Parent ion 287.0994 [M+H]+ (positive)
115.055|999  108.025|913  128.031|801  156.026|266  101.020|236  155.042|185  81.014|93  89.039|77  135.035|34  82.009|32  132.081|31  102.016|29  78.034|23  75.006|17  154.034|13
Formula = C16H12F2N2O
Fragments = 155.042 C7H5F2N2+, 135.035 C7H4FN2+, 132.081 C9H10N+, 128.031 C6H4F2N+, 115.055 C9H7+, 108.025 C6H3FN+
Smiles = N#Cc1cc(F)c(NC2c3ccccc3CC2O)c(F)c1
Instrument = Bruker timsTOF Pro 2
Collision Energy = 60 eV
Ccs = 163.4
